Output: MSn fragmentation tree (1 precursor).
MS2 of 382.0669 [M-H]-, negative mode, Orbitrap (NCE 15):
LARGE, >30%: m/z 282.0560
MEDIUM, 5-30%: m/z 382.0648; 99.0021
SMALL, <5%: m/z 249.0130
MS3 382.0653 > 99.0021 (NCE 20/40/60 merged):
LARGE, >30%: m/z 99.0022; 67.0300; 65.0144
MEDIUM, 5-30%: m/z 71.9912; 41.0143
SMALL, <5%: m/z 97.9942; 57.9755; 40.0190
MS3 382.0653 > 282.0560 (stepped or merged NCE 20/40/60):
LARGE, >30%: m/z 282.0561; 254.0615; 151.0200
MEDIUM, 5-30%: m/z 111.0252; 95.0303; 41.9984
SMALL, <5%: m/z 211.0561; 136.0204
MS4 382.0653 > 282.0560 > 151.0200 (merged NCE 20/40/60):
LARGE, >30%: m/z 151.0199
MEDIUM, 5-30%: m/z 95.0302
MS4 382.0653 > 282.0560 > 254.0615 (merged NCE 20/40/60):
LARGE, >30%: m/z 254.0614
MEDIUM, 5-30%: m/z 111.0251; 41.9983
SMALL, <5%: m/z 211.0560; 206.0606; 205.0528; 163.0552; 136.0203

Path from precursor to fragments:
C19H13FN3O3S- -(C16H10FNO3)-> C3H3N2S-
FORMULA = C19H14FN3O3S
SMILES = O=C(Nc1nccs1)C(c1cc(F)ccc1O)N1Cc2ccccc2C1=O
